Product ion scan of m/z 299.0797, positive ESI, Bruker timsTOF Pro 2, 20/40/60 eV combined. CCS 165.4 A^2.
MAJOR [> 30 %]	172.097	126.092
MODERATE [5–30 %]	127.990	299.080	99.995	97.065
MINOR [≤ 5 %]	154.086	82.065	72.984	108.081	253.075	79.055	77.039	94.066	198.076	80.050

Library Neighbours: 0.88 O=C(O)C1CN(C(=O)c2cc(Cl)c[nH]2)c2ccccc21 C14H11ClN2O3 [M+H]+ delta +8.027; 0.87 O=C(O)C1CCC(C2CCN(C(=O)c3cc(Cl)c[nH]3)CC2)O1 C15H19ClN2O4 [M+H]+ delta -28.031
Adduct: [M+H]+
Neutral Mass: 298.0720
Formula: C13H15ClN2O4
Smiles: O=C(c1cc(Cl)c[nH]1)N1CC2COCCC2(C(=O)O)C1
